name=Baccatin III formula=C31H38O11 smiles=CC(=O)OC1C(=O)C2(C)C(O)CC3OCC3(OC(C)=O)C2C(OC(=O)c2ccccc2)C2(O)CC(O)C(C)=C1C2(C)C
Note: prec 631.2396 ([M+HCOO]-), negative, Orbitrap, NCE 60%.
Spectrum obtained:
strong (>30%): 121.0291
medium (5-30%): 44.9978 252.1179 [C17H16O2-] 59.0134
weak (<5%): 236.1225 [C17H16O-] 229.1221
